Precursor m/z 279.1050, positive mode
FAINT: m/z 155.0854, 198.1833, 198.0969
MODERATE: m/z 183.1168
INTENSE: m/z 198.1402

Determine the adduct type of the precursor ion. [M+H]+
Anyone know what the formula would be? C15H18O3S
Identify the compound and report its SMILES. Cc1cc(S(=O)(=O)O)c2c(C)ccc(C(C)C)cc1-2
What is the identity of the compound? Gualenic acid
Instrument: Orbitrap ID-X
Collision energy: 30% (normalized)
